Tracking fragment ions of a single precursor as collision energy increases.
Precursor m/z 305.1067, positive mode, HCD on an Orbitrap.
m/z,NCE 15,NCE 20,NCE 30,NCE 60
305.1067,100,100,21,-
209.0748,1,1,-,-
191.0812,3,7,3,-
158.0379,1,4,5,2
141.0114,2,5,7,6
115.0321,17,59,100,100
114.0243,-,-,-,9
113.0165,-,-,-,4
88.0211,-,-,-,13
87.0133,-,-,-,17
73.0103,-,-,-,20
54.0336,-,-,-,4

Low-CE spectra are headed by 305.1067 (C14H17N4O2S+); high-CE spectra are headed by 115.0321 (C4H7N2S+).
adduct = [M+H]+
fragments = 115.0321 C4H7N2S+
formula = C14H16N4O2S
smiles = CCOc1ccccc1C=NNC(=O)c1sc(N)nc1C
